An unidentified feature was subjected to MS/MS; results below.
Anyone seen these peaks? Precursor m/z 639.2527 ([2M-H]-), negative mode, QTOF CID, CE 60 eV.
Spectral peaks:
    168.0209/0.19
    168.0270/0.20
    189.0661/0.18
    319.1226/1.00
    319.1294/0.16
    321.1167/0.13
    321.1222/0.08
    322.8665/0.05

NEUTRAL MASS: 320.1292
PRECURSOR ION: C34H41Cl2N4O4-
FRAGMENTS: 319.1226 C17H20ClN2O2-, 189.0661 C10H9N2O2-
FORMULA: C17H21ClN2O2
RDBE: 8
GROUPS: amide, benzene ring, aryl chloride
SMILES: CC(=O)Nc1ccc(Cl)c(C(=O)NCCC2=CCCCC2)c1
